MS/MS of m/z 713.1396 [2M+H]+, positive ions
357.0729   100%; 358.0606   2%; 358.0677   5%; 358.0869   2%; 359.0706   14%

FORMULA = C15H17FN2O3S2
PRECURSOR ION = C30H35F2N4O6S4+
INSTRUMENT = Bruker timsTOF Pro 2
COLLISION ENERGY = 20 eV
CCS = 244.9
